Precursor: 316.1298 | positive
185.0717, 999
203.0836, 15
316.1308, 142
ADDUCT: [M+H]+
FORMULA: C16H17N3O4
FRAGMENTS: 185.0717 C11H9N2O+
RDBE: 10
SMILES: Cc1cnn(-c2ccc(C(=O)N3CCOCC3C(=O)O)cc2)c1
INSTRUMENT: Bruker timsTOF Pro 2
COLLISION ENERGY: 20 eV
CCS: 182.5
